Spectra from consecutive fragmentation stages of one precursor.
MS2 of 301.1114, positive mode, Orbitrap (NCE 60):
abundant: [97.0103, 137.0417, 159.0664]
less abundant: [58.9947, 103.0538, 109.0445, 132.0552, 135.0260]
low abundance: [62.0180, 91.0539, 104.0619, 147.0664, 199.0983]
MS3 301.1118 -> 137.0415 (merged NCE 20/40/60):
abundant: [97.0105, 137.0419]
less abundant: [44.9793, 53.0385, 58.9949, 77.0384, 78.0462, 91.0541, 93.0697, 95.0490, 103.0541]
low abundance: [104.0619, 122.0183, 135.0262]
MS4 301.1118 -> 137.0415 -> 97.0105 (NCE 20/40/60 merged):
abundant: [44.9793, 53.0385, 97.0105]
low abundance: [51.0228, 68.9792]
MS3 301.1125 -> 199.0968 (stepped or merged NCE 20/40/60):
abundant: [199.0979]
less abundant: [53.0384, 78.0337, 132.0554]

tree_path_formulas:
C15H17N4OS+ -(C7H8N4O)-> C8H9S+ -(C3H4)-> C5H5S+
C15H17N4OS+ -(C4H6OS)-> C11H11N4+
PRECURSOR_TYPE: [M+H]+
Which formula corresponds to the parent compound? C15H16N4OS
What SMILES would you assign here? CC(O)(CNc1ncnc2cnccc12)Cc1ccsc1
